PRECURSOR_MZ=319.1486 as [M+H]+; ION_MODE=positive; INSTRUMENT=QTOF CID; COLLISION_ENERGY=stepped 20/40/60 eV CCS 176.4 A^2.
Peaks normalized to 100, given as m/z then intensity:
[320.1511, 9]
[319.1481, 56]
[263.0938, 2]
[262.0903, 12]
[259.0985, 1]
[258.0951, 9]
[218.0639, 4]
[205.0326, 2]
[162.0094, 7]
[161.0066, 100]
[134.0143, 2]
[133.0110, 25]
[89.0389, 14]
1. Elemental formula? C17H22N2O2S
2. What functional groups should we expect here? amide, alcohol, tertiary amine, benzene ring, piperazine, thiophene
3. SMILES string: CC1CN(C(=O)c2csc3ccccc23)CC(C)N1CCO
